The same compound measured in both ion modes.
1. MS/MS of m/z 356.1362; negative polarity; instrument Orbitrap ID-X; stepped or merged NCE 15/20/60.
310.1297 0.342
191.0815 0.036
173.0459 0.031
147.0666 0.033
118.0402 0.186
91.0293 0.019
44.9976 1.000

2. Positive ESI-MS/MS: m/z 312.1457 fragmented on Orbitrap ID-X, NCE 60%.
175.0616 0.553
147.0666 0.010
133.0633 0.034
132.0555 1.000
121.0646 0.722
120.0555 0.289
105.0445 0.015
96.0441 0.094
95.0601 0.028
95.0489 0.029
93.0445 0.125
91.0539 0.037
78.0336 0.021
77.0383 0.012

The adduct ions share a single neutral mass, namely 311.1380 from 356.1362 as [M+HCOO]-; 311.1384 from 312.1457 as [M+H]+.
{"formula": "C16H17N5O2", "fragments": "from the [M+HCOO]- precursor, 310.1297 C16H16N5O2-", "smiles": "COc1ccc(CNC(=O)NCc2nnc3ccccn23)cc1"}
